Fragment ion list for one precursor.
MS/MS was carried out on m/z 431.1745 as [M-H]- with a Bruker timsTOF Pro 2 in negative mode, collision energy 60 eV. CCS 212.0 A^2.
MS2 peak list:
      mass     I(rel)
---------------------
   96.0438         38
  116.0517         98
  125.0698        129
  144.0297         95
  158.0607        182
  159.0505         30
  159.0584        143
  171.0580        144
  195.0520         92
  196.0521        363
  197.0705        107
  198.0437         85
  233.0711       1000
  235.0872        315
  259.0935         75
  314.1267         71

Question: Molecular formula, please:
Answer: C24H24N4O4
Question: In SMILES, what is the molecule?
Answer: CC(=O)N1CC(NC(=O)C23CCC(=O)N2c2ccccc2C(=O)N3Cc2ccccc2)C1
Question: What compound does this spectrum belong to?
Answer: N-(1-acetylazetidin-3-yl)-4-benzyl-1,5-dioxo-1H,2H,3H,3aH,4H,5H-pyrrolo[1,2-a]quinazoline-3a-carboxamide
